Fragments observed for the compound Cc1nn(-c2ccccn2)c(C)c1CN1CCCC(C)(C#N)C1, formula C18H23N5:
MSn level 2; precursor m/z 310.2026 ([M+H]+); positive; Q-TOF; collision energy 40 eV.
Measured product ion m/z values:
(137.108, 6)
(145.077, 8)
(159.093, 13)
(169.077, 14)
(171.080, 4)
(174.104, 3)
(186.103, 100)
